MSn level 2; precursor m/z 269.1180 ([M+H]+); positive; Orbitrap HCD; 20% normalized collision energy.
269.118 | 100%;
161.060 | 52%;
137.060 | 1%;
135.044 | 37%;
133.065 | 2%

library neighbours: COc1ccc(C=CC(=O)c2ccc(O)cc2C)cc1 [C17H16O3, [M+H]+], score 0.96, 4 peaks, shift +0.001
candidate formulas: C10H16N6OS (+0.3 ppm), C11H22Cl2N2O (-0.7 ppm), C17H16O3 (+2.9 ppm); 11 CHNOPSFCl formulas within 5 ppm
formula: C17H16O3
fragments: 161.060 C10H9O2+; 135.044 C8H7O2+
class: Chalcones and dihydrochalcones
name: 4,4'-Dimethoxychalcone
smiles: c1(OC)ccc(C(=O)C=Cc2ccc(OC)cc2)cc1
